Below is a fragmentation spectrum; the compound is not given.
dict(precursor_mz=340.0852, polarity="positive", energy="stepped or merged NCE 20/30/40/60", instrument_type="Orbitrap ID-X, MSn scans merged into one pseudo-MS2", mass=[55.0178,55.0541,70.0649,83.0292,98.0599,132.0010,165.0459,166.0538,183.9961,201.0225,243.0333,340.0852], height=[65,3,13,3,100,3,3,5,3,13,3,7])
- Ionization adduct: [M+H]+
- Identify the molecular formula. C15H15ClFN3O3
- Inferred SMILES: O=C1CCCC(Cc2nc(COc3ccc(Cl)c(F)c3)no2)N1
- Give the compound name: 6-({3-[(4-chloro-3-fluorophenoxy)methyl]-1,2,4-oxadiazol-5-yl}methyl)piperidin-2-one
